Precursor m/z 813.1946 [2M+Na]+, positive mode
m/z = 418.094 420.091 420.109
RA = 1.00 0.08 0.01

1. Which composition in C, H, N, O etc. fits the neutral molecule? C21H18ClN3O3
2. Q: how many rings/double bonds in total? 14
3. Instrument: Bruker timsTOF Pro 2
4. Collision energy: 20 eV
5. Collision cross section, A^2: 272.4
